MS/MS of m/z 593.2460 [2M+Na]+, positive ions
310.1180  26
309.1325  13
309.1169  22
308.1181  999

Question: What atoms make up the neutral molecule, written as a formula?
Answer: C16H16FN3O
Question: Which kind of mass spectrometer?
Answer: Bruker timsTOF Pro 2
Question: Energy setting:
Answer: 20 eV
